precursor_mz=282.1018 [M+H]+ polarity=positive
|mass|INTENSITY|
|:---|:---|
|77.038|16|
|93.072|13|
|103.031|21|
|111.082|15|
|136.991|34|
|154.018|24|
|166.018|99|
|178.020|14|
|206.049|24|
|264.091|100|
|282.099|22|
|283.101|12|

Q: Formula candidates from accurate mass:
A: C9H17FN3O4P (+1.6 ppm), C13H16ClN3O2 (+5.0 ppm), C10H20ClN3O2S (-6.9 ppm), C10H17ClF5N (-8.7 ppm), C18H16ClN (-9.3 ppm); 25 CHNOPSFCl formulas within 10 ppm
Q: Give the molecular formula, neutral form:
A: C13H16ClN3O2
Q: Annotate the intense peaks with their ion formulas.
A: 264.091 C13H15ClN3O+, 206.049 C10H9ClN3+, 166.018 C7H5ClN3+, 154.018 C6H5ClN3+, 136.991 C6H2ClN2+, 111.082 C7H11O+, 93.072 C7H9+, 77.038 C6H5+
Q: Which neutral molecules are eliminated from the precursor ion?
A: H2O (water) to 264.091
Q: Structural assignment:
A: N#Cc1cnc(N2CCC(C(CO)CO)C2)c(Cl)c1
Q: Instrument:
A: Bruker timsTOF Pro 2
Q: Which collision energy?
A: stepped 20/40/60 eV
Q: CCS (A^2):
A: 161.7
